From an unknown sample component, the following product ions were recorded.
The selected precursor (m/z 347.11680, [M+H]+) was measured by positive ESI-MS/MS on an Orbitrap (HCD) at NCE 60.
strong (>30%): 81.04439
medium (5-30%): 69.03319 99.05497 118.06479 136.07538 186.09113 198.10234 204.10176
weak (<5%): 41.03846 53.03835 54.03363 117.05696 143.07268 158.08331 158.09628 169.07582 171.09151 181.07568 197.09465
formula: C16H18N4O3S
smiles: O=C(C1CC1)N1CCc2ccc(S(=O)(=O)NCc3ccn[nH]3)cc21
